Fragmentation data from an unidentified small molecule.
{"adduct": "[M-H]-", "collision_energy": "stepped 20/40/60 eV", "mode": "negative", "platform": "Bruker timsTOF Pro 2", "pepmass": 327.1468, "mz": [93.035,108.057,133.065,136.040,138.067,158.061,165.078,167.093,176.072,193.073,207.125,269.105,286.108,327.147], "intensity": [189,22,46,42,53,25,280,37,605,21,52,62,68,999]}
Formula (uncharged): C17H20N4O3
SMILES: C=CCOc1ccccc1C(=O)NCc1nnc(C2CCOC2)[nH]1
